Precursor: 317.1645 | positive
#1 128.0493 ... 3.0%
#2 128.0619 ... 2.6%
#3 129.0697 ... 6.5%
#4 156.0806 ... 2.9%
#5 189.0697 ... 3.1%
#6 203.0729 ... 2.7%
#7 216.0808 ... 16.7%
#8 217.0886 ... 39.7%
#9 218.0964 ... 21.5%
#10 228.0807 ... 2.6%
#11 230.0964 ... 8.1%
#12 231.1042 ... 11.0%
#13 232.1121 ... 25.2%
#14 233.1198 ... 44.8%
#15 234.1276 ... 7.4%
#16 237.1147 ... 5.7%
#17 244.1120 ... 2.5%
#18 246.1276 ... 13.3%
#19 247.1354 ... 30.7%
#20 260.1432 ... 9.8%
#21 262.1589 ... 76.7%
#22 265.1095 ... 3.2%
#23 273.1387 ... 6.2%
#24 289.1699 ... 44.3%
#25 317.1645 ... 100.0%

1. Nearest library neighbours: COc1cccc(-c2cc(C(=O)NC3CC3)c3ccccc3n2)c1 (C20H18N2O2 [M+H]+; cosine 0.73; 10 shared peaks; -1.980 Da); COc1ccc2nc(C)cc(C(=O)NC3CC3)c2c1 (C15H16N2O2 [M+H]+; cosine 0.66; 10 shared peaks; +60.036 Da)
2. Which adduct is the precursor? [M+H]+
3. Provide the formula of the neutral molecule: C21H20N2O
4. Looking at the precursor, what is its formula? C21H21N2O+
5. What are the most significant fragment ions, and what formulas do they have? 289.1699 C20H21N2+, 233.1198 C17H15N+, 232.1121 C17H14N+, 231.1042 C17H13N+, 230.0964 C17H12N+, 218.0964 C16H12N+, 217.0886 C16H11N+, 216.0808 C16H10N+
6. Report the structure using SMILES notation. c1ccc2nc(-c3ccc(C)cc3C)cc(C(=O)NC3CC3)c2c1
7. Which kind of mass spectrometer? Orbitrap ID-X, MSn scans merged into one pseudo-MS2
8. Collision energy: merged NCE 20/40/45/60
